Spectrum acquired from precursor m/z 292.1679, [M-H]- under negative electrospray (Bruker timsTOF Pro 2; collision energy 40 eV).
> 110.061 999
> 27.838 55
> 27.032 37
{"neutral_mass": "293.1739", "candidate_formulas": "C14H28ClNO3 (-2.0 ppm), C15H23N3O3 (+4.2 ppm), C13H25F2N3S (+4.9 ppm), C9H24N7O2P (+7.7 ppm), C8H20FN9O2 (+9.5 ppm); 14 CHNOPSFCl formulas within 10 ppm", "formula": "C15H23N3O3", "fragments": "110.061 C6H8NO-", "smiles": "CC(C)n1cc(CNC(=O)CCCC2CC2)c(=O)[nH]c1=O"}
